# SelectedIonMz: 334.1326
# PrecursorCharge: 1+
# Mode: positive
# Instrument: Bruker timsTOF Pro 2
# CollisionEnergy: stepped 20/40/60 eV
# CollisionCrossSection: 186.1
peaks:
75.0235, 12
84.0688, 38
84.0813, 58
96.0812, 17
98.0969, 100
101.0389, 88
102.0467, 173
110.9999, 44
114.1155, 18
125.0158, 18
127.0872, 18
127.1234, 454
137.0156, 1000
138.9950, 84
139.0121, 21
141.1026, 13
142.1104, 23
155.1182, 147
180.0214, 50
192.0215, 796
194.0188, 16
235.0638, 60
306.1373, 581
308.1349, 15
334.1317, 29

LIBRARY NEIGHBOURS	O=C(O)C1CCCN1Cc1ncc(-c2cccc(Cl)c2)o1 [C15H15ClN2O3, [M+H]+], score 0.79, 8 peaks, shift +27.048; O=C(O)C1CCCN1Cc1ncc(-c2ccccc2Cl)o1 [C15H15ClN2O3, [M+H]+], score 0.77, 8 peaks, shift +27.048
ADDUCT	[M+H]+
CANDIDATE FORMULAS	C14H23NO6S (+2.1 ppm), C17H20ClN3O2 (+2.8 ppm), C15H16FN5O3 (+4.8 ppm), C11H20F4N3O2P (+7.2 ppm); 57 CHNOPSFCl formulas within 10 ppm
FORMULA	C17H20ClN3O2
FRAGMENTS	306.1373 C16H21ClN3O+, 192.0215 C10H7ClNO+, 127.1234 C7H15N2+
NEUTRAL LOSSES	CO (carbon monoxide) to 306.1373
SMILES	CC(C)C1C(=O)NCCN1Cc1ncc(-c2cccc(Cl)c2)o1
